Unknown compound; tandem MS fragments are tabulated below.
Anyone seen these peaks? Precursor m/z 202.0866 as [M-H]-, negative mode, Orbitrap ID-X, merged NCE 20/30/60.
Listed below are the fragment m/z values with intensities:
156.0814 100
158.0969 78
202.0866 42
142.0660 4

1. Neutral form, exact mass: 203.0946
2. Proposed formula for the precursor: C12H12NO2-
3. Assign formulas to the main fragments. 158.0969 C11H12N-; 156.0814 C11H10N-; 142.0660 C10H8N-
4. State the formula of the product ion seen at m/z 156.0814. C11H10N-
5. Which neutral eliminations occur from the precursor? CO2 (carbon dioxide) to 158.0969, CH2O2 (formic acid (or H2O + CO)) to 156.0814
6. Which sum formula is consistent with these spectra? C12H13NO2
7. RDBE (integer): 7
8. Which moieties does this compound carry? carboxylic acid, benzene ring
9. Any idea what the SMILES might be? CC1=Nc2cccc(C(=O)O)c2C1(C)C
